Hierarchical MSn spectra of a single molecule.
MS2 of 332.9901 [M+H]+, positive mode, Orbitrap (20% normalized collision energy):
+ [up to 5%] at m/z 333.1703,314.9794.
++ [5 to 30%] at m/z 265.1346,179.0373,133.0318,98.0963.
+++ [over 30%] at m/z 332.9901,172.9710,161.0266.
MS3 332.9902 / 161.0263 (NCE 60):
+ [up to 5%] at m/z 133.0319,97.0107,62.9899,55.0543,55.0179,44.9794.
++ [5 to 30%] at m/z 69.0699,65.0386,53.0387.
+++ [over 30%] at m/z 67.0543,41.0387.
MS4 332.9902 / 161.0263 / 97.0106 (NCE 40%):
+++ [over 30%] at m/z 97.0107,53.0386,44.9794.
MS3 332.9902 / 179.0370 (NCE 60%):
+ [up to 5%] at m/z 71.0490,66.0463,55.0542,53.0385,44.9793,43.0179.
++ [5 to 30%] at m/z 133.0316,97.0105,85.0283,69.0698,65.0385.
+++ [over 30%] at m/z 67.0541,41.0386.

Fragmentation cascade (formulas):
C11H14BrN2O3S+, minus C5H5BrN2 gives C6H9O3S+, minus CH4O3 gives C5H5S+
Q: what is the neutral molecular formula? C11H13BrN2O3S
Give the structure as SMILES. O=C(CC1CCS(=O)(=O)C1)Nc1ccc(Br)cn1
